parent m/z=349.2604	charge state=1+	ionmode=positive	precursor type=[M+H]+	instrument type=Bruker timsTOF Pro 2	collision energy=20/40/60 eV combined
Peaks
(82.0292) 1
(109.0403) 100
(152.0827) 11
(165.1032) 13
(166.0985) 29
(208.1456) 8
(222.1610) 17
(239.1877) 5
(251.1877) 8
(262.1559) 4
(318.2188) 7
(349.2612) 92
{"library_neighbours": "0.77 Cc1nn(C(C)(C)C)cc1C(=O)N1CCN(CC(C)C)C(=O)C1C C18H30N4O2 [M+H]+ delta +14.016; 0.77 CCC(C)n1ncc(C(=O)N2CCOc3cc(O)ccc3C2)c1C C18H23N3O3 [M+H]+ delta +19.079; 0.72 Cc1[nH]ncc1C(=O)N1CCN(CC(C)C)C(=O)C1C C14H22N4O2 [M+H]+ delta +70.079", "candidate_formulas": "C12H32N10S (-0.3 ppm), C19H32N4O2 (+1.7 ppm), C19H40OS2 (+3.1 ppm), C14H30F2N8 (-8.7 ppm), C19H37FO2S (+9.5 ppm); 15 CHNOPSFCl formulas within 10 ppm", "formula": "C19H32N4O2", "neutral_losses": "CH5N (methylamine) to 318.2188", "groups": "amide; tertiary amine; pyrazole", "smiles": "C1CN(C(=O)c2cnn(C(C)(C)C)c2C)CCN(C)C12CCOCC2"}
